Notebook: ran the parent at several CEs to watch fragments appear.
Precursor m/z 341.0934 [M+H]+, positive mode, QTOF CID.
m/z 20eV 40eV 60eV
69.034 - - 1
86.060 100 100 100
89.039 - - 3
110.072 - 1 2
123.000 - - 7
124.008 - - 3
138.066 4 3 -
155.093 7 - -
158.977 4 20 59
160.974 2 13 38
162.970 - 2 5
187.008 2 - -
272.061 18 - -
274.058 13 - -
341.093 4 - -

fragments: 272.061 C13H16Cl2NO+, 86.060 C4H8NO+
formula: C15H18Cl2N4O
smiles: CC(C)(NC(=O)CCCn1cncn1)c1c(Cl)cccc1Cl
